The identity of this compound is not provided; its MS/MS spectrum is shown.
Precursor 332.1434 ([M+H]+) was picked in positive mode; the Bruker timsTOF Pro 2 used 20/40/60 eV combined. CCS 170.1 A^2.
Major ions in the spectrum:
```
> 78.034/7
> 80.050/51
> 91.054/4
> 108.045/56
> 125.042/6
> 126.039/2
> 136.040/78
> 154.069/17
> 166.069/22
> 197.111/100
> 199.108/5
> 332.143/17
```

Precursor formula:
C17H22N3O2S+
What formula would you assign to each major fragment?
197.111 C10H17N2S+; 166.069 C9H12NS+; 136.040 C7H6NO2+; 108.045 C6H6NO+; 80.050 C5H6N+
Composition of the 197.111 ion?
C10H17N2S+
Formula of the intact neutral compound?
C17H21N3O2S
Unsaturation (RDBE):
9
Which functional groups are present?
amide, pyridine, thiazole
What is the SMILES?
Cc1nc2c(s1)CCCC2CN(C)C(=O)Cn1ccccc1=O
